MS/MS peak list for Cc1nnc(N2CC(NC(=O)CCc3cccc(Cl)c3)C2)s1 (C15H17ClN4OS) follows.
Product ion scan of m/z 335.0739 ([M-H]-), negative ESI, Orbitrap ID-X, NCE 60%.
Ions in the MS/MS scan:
LARGE: 57.975 67.030 99.002
MEDIUM: 41.014 41.998 72.986 74.006 82.040 96.056 114.013 140.028 165.010 208.052 232.064
SMALL: 71.991 169.054
